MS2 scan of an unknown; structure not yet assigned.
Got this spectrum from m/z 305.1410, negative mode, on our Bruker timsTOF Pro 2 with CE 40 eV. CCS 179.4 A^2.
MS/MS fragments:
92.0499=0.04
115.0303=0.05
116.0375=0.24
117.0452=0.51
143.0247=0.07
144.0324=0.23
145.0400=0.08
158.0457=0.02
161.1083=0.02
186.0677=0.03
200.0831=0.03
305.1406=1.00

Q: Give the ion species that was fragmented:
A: [M-H]-
Q: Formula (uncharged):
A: C18H18N4O
Q: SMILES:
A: O=C(c1c[nH]c2ncccc12)N1CCN(c2ccccc2)CC1
Q: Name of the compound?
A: 1-phenyl-4-{1H-pyrrolo[2,3-b]pyridine-3-carbonyl}piperazine
